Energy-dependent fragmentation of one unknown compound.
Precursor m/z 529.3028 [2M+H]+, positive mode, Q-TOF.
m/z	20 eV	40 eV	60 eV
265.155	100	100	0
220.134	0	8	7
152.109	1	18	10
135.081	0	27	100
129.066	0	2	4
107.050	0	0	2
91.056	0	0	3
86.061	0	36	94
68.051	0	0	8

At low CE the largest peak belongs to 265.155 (C14H21N2O3+); by high CE, 135.081 (C9H11O+) is largest.
Determine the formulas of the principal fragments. 265.155 C14H21N2O3+; 152.109 C9H14NO+; 135.081 C9H11O+; 86.061 C4H8NO+
MolecularFormula: C14H20N2O3
Putative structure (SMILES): CCOc1cccc(CNC(=O)C2CC(O)CN2)c1
